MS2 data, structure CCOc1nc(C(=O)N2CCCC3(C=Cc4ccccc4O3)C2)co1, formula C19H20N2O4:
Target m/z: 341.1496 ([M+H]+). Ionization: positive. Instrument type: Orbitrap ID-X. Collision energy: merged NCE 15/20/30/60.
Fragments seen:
#1 {341.1493, 100} <C19H21N2O4+>
#2 {313.1185, 19} <C17H17N2O4+>
#3 {202.1225, 17} <C13H16NO+>
#4 {201.1146, 18} <C13H15NO+>
#5 {185.0961, 14} <C13H13O+>
#6 {157.0644, 13} <C11H9O+>
#7 {130.0133, 13}
#8 {83.0728, 14} <C5H9N+>
